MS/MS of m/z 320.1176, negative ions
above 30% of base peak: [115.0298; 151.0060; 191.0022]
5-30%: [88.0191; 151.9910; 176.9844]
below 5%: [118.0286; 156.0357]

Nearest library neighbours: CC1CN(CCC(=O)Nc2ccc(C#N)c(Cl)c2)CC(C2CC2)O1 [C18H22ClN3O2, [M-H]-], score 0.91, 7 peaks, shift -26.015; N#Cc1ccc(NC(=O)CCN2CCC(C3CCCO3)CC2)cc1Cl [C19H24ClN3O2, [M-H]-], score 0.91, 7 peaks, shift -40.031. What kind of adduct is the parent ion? [M-H]-. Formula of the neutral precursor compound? C16H20ClN3O2. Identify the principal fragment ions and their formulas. 191.0022 C9H4ClN2O-, 176.9844 C8H2ClN2O-, 151.9910 C7H3ClNO-, 151.0060 C7H4ClN2-, 118.0286 C7H4NO-, 115.0298 C7H3N2-, 88.0191 C6H2N-. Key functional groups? amide, alcohol, tertiary amine, nitrile, benzene ring, piperidine, aryl chloride. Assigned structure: N#Cc1ccc(NC(=O)CCN2CCC(CO)CC2)cc1Cl. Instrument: Bruker timsTOF Pro 2. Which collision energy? 60 eV. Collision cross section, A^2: 186.4.
